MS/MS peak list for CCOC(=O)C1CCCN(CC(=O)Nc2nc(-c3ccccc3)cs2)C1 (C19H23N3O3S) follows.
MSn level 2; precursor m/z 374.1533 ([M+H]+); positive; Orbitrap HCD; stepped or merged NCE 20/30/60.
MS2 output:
big peaks, above 30% of base peak: 170.1177 [C9H16NO2+], 374.1534 [C19H24N3O3S+] | mid-size peaks, 5-30%: 142.0862 [C7H12NO2+], 99.0439 [C5H7O2+], 127.0753 [C7H11O2+] | small peaks, below 5%: 177.0483 [C9H9N2S+]
